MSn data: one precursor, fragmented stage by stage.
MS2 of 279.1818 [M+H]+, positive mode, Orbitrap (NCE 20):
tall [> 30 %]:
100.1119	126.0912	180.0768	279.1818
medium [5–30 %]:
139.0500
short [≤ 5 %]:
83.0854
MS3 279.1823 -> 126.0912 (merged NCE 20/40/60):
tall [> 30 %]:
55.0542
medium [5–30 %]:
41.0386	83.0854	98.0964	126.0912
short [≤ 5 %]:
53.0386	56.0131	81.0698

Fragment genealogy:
C14H23N4O2+ -(C7H11N3O)-> C7H12NO+
1. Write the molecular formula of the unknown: C14H22N4O2
2. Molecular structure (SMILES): N1(C(=O)NC2CC(c3nnc(C)o3)C2)CCCCCC1
